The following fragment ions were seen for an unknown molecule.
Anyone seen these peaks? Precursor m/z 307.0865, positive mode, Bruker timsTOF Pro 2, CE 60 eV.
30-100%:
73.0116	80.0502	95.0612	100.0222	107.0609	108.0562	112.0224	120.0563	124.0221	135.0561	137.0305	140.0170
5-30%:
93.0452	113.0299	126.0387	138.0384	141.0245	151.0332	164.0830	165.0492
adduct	[M+H]+
formula	C13H14N4O3S
smiles	c1c(C(=O)O)ncnc1N1CCOC(c2nc(C)cs2)C1
